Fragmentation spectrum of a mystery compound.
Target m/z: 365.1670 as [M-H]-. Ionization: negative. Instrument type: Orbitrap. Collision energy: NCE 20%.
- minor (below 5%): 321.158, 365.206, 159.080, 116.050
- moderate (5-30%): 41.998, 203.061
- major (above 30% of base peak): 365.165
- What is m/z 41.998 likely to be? CNO-
- What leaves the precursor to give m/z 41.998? C21H22FNO
- Suggest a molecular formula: C22H23FN2O2
- List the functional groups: amide; benzene ring; indole; aryl fluoride
- Compound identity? N-[2-(5-fluoro-1H-indol-3-yl)ethyl]-4-phenyltetrahydro-2H-pyran-4-carboxamide
- Proposed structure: O=C(NCCc1c[nH]c2ccc(F)cc12)C1(c2ccccc2)CCOCC1
